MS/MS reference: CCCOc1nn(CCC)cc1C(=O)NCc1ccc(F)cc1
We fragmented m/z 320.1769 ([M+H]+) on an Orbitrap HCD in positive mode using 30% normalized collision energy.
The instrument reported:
Moderate [5-30%]: 235.1241	320.1768
Major [30-100%]: 109.0447	153.0657	195.1127	278.1300
